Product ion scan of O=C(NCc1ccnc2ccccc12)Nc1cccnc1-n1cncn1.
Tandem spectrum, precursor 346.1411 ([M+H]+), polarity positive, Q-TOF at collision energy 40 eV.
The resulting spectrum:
major (> 30 %): 135.0672	157.0768 [C10H9N2+]	162.0780 [C7H8N5+]	185.0716 [C11H9N2O+]	188.0575 [C8H6N5O+]
moderate (5–30 %): 93.0459 [C5H5N2+]	108.0565 [C5H6N3+]	130.0659 [C9H8N+]	142.0661 [C10H8N+]	143.0737 [C10H9N+]	145.0516 [C7H5N4+]	156.0691 [C10H8N2+]	159.0923 [C10H11N2+]	161.0467
minor (≤ 5 %): 107.0615	133.0517
